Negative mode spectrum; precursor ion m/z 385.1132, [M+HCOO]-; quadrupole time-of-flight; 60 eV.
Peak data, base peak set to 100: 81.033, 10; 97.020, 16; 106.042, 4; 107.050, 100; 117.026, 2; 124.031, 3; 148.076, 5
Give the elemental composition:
C15H15F3N4O2
Which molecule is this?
1-(3,4-dihydro-2H-1-benzopyran-3-yl)-3-[1-(2,2,2-trifluoroethyl)-1H-pyrazol-4-yl]urea
What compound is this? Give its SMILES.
O=C(Nc1cnn(CC(F)(F)F)c1)NC1COc2ccccc2C1
